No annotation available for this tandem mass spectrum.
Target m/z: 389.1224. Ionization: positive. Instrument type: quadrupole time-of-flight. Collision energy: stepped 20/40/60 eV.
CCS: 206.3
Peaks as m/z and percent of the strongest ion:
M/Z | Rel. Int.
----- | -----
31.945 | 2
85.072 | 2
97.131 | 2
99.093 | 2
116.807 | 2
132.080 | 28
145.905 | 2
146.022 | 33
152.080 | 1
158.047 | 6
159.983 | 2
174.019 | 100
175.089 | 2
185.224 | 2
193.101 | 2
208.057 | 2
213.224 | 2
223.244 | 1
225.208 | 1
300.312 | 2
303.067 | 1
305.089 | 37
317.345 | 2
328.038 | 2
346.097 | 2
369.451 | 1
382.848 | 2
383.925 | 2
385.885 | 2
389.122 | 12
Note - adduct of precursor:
[M+H]+
Chemical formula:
C19H15F3N4O2
Putative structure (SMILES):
Cc1nnc(C2Cc3ccccc3CN2C(=O)c2ccc(C(F)(F)F)nc2)o1
